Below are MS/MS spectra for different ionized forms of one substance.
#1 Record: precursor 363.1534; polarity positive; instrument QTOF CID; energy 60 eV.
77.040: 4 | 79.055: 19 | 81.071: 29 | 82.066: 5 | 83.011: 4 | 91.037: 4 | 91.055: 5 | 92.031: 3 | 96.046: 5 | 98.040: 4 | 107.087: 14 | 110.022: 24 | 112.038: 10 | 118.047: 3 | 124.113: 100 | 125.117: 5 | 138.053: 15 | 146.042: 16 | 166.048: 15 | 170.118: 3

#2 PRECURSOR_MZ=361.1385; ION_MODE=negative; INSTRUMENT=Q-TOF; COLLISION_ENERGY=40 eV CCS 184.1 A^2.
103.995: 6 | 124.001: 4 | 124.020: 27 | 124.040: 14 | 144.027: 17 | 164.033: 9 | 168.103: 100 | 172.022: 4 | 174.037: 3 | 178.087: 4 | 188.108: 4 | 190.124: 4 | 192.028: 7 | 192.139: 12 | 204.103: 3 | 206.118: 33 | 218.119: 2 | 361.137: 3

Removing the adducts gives 362.1461 from 363.1534 as [M+H]+; 362.1458 from 361.1385 as [M-H]-.
- Suggest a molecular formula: C16H21F3N2O4
- Which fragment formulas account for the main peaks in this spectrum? from the [M+H]+ precursor, 166.048 C6H7F3NO+, 138.053 C5H7F3N+, 124.113 C8H14N+, 110.022 C3H3F3N+, 81.071 C6H9+
- Best-matching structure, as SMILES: O=C(O)C1CC2CCCCC2N1C(=O)C1CC(=O)N(CC(F)(F)F)C1
